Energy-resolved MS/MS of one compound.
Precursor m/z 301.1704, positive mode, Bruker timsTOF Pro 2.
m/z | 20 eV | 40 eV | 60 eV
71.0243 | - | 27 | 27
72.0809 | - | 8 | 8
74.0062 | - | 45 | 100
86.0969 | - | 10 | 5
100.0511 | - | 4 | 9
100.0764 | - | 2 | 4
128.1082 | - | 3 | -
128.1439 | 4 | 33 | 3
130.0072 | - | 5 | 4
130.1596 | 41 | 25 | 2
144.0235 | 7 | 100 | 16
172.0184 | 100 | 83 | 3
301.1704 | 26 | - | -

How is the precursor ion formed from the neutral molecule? [M+H]+. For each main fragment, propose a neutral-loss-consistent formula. 144.0235 C4H6N3OS+, 130.1596 C8H20N+, 128.1439 C8H18N+. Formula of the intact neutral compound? C13H24N4O2S. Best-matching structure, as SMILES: C(C)(C)CN(CC(C)C)C(=O)CSc1n[nH]c(=O)n1C.
